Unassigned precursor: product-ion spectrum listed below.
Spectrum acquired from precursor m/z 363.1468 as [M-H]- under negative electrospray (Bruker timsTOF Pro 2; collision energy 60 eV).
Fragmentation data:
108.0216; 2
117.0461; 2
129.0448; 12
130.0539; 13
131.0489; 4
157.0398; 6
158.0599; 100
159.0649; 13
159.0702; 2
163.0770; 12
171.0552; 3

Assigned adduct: [M-H]-. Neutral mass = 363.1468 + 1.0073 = 364.1541 Da.
Got 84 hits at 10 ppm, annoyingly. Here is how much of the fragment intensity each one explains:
C20H20N4O3 +1.5 ppm, 100%
C17H21FN4O4 -1.7 ppm, 100%
C10H18F2N10O3 +2.6 ppm, 100%
C18H25N2O4P -3.1 ppm, 100%
C12H24N6O5S +3.3 ppm, 100%
Rather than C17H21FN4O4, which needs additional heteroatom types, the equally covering C20H20N4O3 is selected (+1.5 ppm, RDBE 13).
Fragment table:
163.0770 C10H11O2-, loss of C10H8N4O
158.0599 C10H8NO-, loss of C10H11N3O2
131.0489 C9H7O-, loss of C11H12N4O2
129.0448 C8H5N2-, loss of C12H14N2O3
Answer: 2-[(2,2-dimethyl-2,3-dihydro-1-benzofuran-7-yl)oxy]-N-[4-(4H-1,2,4-triazol-3-yl)phenyl]acetamide; C20H20N4O3; CC1(C)Cc2cccc(OCC(=O)Nc3ccc(-c4nnc[nH]4)cc3)c2O1
